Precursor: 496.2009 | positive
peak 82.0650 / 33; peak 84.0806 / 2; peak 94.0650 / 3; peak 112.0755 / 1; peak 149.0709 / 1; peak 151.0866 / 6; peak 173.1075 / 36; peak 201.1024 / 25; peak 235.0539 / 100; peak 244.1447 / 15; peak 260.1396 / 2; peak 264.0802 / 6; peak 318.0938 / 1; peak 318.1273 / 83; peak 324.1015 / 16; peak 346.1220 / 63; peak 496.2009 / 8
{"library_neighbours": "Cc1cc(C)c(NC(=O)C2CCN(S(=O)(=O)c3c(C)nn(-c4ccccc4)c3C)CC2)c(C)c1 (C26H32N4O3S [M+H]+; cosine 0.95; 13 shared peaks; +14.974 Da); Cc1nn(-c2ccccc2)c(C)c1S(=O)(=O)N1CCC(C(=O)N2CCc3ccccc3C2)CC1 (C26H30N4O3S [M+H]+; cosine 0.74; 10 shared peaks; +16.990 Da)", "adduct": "[M+H]+", "neutral_mass": "495.1940", "formula": "C25H29N5O4S", "name": "1-[(3,5-DIMETHYL-1-PHENYL-1H-PYRAZOL-4-YL)SULFONYL]-N-(4-ACETAMIDOPHENYL)PIPERIDINE-4-CARBOXAMIDE", "smiles": "CC(=O)Nc1ccc(NC(=O)C2CCN(S(=O)(=O)c3c(C)nn(-c4ccccc4)c3C)CC2)cc1", "instrument": "Orbitrap ID-X", "collision_energy": "NCE 30"}
